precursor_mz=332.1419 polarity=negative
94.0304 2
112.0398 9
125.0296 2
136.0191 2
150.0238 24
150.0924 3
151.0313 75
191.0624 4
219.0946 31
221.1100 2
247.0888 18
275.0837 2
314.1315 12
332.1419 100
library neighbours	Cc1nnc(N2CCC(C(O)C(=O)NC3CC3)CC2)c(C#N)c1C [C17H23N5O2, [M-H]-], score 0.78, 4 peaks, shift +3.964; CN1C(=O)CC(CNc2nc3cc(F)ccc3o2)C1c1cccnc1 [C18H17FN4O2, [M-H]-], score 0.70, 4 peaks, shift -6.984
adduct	[M-H]-
formula	C17H20FN3O3
neutral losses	H2O (water) to 314.1315
smiles	O=C(NC1CC1)C(O)C1CCN(c2nc3cc(F)ccc3o2)CC1
instrument	Bruker timsTOF Pro 2
collision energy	stepped 20/40/60 eV
ccs	185.4
